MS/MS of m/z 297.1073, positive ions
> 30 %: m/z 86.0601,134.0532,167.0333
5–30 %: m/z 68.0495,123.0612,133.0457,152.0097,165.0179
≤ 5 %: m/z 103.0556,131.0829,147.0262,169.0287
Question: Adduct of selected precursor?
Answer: [M+H]+
Question: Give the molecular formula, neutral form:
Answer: C14H17FN2O2S
Question: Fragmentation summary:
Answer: 167.0333 C9H8FS+, 152.0097 C8H5FS+, 134.0532 C9H7F+, 133.0457 C9H6F+, 86.0601 C4H8NO+
Question: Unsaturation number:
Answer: 7
Question: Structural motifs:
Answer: amide, alcohol, secondary amine, thioether, benzene ring, pyrrolidine, aryl fluoride
Question: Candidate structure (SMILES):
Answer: O=C(NC1CCSc2ccc(F)cc21)C1CC(O)CN1
Question: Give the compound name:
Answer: N-(6-fluoro-3,4-dihydro-2H-1-benzothiopyran-4-yl)-4-hydroxypyrrolidine-2-carboxamide
Question: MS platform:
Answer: Bruker timsTOF Pro 2
Question: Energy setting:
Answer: 40 eV
Question: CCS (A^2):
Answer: 172.2
